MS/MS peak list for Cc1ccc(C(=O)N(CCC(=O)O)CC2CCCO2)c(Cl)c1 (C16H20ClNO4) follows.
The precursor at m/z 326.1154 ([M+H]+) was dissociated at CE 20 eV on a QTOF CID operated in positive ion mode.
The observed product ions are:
abundant (> 30 %) at m/z 153.0109 [C8H6ClO+] / 326.1165 [C16H21ClNO4+].
less abundant (5–30 %) at m/z 308.1061 [C16H19ClNO3+] / 266.0948 [C14H17ClNO2+] / 114.0919 [C6H12NO+].
low abundance (≤ 5 %) at m/z 156.1019 [C8H14NO2+].
Ion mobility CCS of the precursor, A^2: 170.5
